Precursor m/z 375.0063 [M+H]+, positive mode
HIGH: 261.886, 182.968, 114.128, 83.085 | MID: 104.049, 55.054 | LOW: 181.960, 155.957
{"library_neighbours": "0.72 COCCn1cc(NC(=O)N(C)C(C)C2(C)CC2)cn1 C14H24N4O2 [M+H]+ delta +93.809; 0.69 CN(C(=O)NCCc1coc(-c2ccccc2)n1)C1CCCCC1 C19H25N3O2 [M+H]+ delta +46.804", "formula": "C14H20Br2N2", "class": "Benzene and substituted derivatives / Phenylmethylamines", "smiles": "CN(Cc1cc(Br)cc(Br)c1N)C1CCCCC1", "name": "bromhexine", "instrument": "Orbitrap ID-X", "collision_energy": "NCE 60%"}
